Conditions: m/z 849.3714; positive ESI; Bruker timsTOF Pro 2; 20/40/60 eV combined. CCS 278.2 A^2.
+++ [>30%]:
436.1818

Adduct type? [2M+Na]+
Calculate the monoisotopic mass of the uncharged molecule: 413.1915
What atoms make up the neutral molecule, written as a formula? C23H25F2N3O2
